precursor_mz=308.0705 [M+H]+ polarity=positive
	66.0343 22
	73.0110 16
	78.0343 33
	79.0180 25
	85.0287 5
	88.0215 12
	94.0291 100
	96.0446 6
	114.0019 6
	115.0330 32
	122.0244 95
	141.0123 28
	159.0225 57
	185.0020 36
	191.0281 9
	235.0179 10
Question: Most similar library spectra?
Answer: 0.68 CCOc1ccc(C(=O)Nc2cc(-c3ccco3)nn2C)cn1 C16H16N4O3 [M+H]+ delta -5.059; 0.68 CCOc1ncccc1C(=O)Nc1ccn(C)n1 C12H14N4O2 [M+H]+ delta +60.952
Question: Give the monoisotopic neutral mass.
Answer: 307.0627
Question: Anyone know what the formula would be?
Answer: C13H13N3O4S
Question: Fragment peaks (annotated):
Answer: 159.0225 C5H7N2O2S+, 122.0244 C6H4NO2+, 94.0291 C5H4NO+
Question: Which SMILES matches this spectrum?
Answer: CCOC(=O)c1sc(NC(=O)c2ccc(=O)[nH]c2)nc1C
Question: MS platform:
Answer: Bruker timsTOF Pro 2
Question: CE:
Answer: 60 eV
Question: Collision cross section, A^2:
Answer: 171.7
